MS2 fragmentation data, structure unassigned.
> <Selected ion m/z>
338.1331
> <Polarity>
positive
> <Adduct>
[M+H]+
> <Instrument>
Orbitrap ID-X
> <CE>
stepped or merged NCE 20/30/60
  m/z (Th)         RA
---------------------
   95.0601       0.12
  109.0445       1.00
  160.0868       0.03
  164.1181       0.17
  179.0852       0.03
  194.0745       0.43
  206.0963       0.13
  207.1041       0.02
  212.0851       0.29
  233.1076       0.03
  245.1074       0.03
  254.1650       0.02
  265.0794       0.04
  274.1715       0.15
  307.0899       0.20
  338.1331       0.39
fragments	212.0851 C9H14N3OS+, 194.0745 C9H12N3S+, 109.0445 C7H6F+
formula	C16H20FN3O2S
smiles	Cn1ccc(C2CCCN(S(=O)(=O)Cc3ccccc3F)C2)n1
